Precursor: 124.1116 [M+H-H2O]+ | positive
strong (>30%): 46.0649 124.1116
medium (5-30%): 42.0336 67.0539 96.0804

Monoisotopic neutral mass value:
141.1154
Candidate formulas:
C8H15NO (-3.4 ppm)
Provide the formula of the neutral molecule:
C8H15NO
Any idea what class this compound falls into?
Alkaloids and derivatives / Tropane alkaloids
Origin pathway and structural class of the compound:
Alkaloids / Ornithine alkaloids
List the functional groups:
alcohol, tertiary amine, piperidine, pyrrolidine
Identify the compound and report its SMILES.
CN1C2CCC1CC(O)C2
What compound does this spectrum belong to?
Tropine
Instrument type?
Orbitrap ID-X
Energy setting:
NCE 20
